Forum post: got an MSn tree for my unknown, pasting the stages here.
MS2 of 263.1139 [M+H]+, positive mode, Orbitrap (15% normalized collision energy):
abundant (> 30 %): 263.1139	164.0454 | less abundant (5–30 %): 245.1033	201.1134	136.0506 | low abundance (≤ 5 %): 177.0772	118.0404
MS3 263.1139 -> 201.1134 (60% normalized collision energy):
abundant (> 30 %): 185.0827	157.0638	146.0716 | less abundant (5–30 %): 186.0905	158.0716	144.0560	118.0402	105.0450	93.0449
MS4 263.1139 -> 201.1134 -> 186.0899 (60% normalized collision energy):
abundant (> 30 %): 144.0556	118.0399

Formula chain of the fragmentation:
C12H15N4O3+ -(CH2O3)-> C11H13N4+ -(CH3)-> C10H10N4+
Question: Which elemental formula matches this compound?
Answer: C12H14N4O3
Question: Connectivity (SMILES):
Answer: CN(CCCC(=O)O)C(=O)c1ncnc2[nH]ccc12
Question: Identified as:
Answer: 4-[methyl(7H-pyrrolo[2,3-d]pyrimidine-4-carbonyl)amino]butanoic acid
